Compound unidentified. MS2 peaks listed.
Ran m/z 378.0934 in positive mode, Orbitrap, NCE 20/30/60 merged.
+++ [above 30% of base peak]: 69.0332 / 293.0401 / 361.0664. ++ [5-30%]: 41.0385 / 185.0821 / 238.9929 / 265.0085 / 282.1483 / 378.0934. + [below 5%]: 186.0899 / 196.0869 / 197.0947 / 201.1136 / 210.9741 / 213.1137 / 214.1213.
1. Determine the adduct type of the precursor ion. [M+H]+
2. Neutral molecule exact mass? 377.0851
3. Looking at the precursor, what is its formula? C16H21BrN5O+
4. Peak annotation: 361.0664 C16H18BrN4O+; 293.0401 C12H14BrN4+; 282.1483 C16H18N4O+; 265.0085 C10H10BrN4+; 238.9929 C8H8BrN4+; 185.0821 C10H9N4+; 69.0332 C4H5O+; 41.0385 C3H5+
5. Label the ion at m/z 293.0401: C12H14BrN4+
6. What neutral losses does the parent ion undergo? H3N (ammonia) to 361.0664
7. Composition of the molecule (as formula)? C16H20BrN5O
8. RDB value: 9
9. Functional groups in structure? amide, primary amine, pyridine, piperidine, aryl bromide
10. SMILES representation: Brc1cnc2[nH]cc(NC(=O)C3CC3)c2c1N1CCCC(N)C1
